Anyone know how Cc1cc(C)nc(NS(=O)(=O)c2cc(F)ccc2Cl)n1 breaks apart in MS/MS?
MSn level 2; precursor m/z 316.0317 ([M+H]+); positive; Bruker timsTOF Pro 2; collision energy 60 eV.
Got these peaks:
peak_mz = [80.0500,83.0609,95.0610,96.0686,106.0530,108.9842,123.0797,128.9907];
intensity = [0.05,0.09,1.00,0.78,0.04,0.12,0.21,0.25];
Ion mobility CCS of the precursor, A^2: 162.0
